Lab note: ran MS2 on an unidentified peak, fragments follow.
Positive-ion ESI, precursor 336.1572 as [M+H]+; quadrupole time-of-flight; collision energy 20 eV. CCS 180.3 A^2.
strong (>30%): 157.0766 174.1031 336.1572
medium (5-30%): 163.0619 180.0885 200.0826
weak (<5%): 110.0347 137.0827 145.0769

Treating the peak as [M+H]+ leaves a neutral of 336.1572 - 1.0073 = 335.1499 Da.
45 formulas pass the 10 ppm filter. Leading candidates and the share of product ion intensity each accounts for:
C17H17N7O +1.4 ppm, 100%
C14H18FN7O2 -2.0 ppm, 100%
C16H21N3O5 +5.4 ppm, 100%
Explained-intensity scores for C17H17N7O and C16H21N3O5 are indistinguishable; the molecular formula is C17H17N7O (+1.4 ppm, RDBE 13).
Peak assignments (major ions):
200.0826 C11H10N3O+, loss of C6H8N4
180.0885 C7H10N5O+, loss of C10H8N2
174.1031 C10H12N3+, loss of C7H6N4O
163.0619 C7H7N4O+, loss of C10H11N3
157.0766 C10H9N2+, loss of C7H9N5O
Substructures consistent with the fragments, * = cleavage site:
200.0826 *C(=O)NCc1ncc(-c2ccccc2)[nH]1
180.0885 *NC(=O)Nc1ccn(CCC#N)n1
174.1031 *NCc1ncc(-c2ccccc2)[nH]1
163.0619 *C(=O)Nc1ccn(CCC#N)n1
The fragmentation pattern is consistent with C(CC#N)n1ccc(NC(=O)NCc2ncc(-c3ccccc3)[nH]2)n1, formula C17H17N7O.
